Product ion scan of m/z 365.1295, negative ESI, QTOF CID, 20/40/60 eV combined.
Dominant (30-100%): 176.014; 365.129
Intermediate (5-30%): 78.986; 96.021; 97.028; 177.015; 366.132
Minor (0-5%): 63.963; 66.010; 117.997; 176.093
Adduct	[M-H]-
Neutral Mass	366.1362
Candidate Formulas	C11H25F2N2O7P (+0.1 ppm), C24H18N2O2 (-0.1 ppm), C16H22N4O4S (+1.6 ppm), C11H22F4N4O3S (+5.2 ppm), C15H25F2N2O2PS (+6.9 ppm); 93 CHNOPSFCl formulas within 10 ppm
Formula	C16H22N4O4S
Groups	sulfone, urea, benzene ring
Smiles	Cc1cc(C)c(CCNC(=O)Nc2nc(CS(C)(=O)=O)no2)c(C)c1
